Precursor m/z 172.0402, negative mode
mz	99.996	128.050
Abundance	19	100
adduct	[M-H]-
candidate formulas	C10H7NO2 (-1.2 ppm), C5H8ClN5 (+3.8 ppm)
formula	C10H7NO2
fragments	128.050 C9H6N-
class	Organoheterocyclic compounds > Quinolines and derivatives
smiles	O=C(O)c1cnc2ccccc2c1
name	Quinoline-3-carboxylic acid
reported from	Portulaca oleracea
instrument	Orbitrap ID-X
collision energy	60% (normalized)
